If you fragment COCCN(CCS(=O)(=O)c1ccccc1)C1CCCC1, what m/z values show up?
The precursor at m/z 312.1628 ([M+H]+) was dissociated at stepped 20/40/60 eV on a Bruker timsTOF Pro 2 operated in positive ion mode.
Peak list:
DOMINANT: 212.0745 [C10H14NO2S+], 244.1007 [C11H18NO3S+], 312.1633 [C16H26NO3S+]
INTERMEDIATE: 77.0395 [C6H5+], 125.0064 [C6H5OS+], 141.0009 [C6H5O2S+]
MINOR: 70.0659 [C4H8N+], 88.0762 [C4H10NO+], 102.0918 [C5H12NO+], 156.1388 [C9H18NO+], 157.0324 [C7H9O2S+], 280.1380 [C15H22NO2S+]
CCS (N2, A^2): 168.2
